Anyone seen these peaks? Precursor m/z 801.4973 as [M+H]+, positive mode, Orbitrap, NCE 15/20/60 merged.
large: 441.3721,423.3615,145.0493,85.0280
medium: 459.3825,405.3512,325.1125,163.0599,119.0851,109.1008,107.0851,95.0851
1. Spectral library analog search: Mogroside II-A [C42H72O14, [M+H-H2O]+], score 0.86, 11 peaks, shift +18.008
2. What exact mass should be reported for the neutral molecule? 800.4922
3. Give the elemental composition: C42H72O14
4. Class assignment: Lipids and lipid-like molecules > Steroids and steroid derivatives
5. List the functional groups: alcohol, glycoside, steroid-type tetracycle
6. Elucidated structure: CC(CCC(OC1OC(COC2OC(CO)C(O)C(O)C2O)C(O)C(O)C1O)C(C)(C)O)C1CCC2(C)C3CC=C4C(CCC(O)C4(C)C)C3(C)C(O)CC12C
7. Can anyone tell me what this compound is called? Mogroside IIA1
